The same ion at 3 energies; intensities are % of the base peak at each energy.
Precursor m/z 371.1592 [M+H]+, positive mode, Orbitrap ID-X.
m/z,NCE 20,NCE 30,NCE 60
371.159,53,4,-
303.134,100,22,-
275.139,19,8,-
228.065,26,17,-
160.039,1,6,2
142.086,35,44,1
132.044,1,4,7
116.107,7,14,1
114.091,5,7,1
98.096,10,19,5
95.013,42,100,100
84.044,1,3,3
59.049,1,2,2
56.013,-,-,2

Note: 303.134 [C16H19N2O4+] is the top peak at low CE, replaced by 95.013 [C5H3O2+] once the energy is high.
Write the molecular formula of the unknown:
C20H22N2O5
Connectivity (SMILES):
CC1CN(C(=O)C2CN(C(=O)c3ccco3)c3ccccc3O2)CC(C)O1
